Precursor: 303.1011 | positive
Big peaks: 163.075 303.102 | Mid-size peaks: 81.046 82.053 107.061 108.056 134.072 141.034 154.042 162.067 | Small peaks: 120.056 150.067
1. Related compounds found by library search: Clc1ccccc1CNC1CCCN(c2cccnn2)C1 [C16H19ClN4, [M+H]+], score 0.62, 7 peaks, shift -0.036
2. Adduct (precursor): [M+H]+
3. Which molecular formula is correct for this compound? C15H15ClN4O
4. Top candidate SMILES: Cc1ccc(Cl)c(NCc2cc(-c3cnn(C)c3)no2)c1
5. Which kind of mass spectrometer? Bruker timsTOF Pro 2
6. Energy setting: 20/40/60 eV combined
7. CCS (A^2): 182.6
